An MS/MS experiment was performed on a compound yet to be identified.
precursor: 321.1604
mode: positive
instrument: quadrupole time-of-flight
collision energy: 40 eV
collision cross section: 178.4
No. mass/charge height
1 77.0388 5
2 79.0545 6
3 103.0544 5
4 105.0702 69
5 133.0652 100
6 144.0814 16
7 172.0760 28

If [M+H]+ is correct, the neutral compound is 321.1604 - 1.0073 = 320.1531 Da.
10 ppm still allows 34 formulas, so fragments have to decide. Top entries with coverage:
C17H21FN2O3 -1.6 ppm, 100%
C20H20N2O2 +2.0 ppm, 100%
C15H21ClN6 +4.7 ppm, 100%
C13H17FN8O +6.8 ppm, 100%
The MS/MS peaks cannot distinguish C20H20N2O2 from C15H21ClN6. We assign C20H20N2O2 (+2.0 ppm error, RDBE 12).
Subformula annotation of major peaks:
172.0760 C11H10NO+, loss of C9H11NO
144.0814 C10H10N+, loss of C10H11NO2
133.0652 C9H9O+, loss of C11H12N2O
105.0702 C8H9+, loss of C12H12N2O2
103.0544 C8H7+, loss of C12H14N2O2
77.0388 C6H5+, loss of C14H16N2O2; phenyl
Which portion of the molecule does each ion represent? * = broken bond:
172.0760 *Cc1cc2ccccc2n(C)c1=O
133.0652 *C(=O)c1cccc(C)c1C
105.0702 *c1cccc(C)c1C
103.0544 *c1cccc(C)c1C
Identified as 2,3-dimethyl-N-[(1-methyl-2-oxo-1,2-dihydroquinolin-3-yl)methyl]benzamide (C20H20N2O2); SMILES: Cc1cccc(C(=O)NCc2cc3ccccc3n(C)c2=O)c1C
